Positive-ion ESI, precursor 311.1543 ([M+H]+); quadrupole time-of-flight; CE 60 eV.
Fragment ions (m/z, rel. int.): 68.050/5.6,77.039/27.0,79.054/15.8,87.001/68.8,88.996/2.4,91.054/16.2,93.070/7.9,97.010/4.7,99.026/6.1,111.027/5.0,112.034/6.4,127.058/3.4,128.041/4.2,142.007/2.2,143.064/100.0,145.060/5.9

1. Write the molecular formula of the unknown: C14H22N4O2S
2. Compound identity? 3-[(5-tert-butyl-1,3,4-thiadiazol-2-yl)methyl]-1-{7-oxabicyclo[2.2.1]heptan-2-yl}urea
3. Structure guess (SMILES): CC(C)(C)c1nnc(CNC(=O)NC2CC3CCC2O3)s1
